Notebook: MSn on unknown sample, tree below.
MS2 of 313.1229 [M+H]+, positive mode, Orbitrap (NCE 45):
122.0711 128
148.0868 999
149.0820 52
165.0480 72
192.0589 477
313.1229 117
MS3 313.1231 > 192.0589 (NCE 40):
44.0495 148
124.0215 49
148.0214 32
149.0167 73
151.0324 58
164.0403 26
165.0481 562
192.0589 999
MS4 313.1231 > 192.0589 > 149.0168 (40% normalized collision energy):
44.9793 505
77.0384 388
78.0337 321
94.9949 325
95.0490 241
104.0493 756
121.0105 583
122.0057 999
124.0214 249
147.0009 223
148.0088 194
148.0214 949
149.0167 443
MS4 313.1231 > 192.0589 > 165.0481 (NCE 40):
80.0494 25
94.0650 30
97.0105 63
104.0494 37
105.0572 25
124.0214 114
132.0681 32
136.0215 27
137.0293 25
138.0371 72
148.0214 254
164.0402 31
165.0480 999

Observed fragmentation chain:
C15H17N6S+ -(C6H7N3)-> C9H10N3S+ -(C2H5N)-> C7H5N2S+
C15H17N6S+ -(C6H7N3)-> C9H10N3S+ -(CHN)-> C8H9N2S+
Formula	C15H16N6S
Smiles	Cc1csc2c(N3CCN(c4ncccn4)CC3)ncnc12
